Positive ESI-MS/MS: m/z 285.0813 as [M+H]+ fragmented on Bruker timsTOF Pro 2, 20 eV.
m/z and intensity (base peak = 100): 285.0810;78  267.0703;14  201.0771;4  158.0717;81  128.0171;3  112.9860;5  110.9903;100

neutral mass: 284.0732
precursor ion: C14H13N4OS+
fragments: 267.0703 C14H11N4S+; 201.0771 C10H9N4O+; 158.0717 C9H8N3+; 128.0171 C5H6NOS+; 110.9903 C5H3OS+
neutral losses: H2O (water) to 267.0703
formula: C14H12N4OS
rdbe: 11
groups: amide; benzene ring; thiophene
smiles: O=C(NCc1nc(-c2ccccc2)n[nH]1)c1cccs1
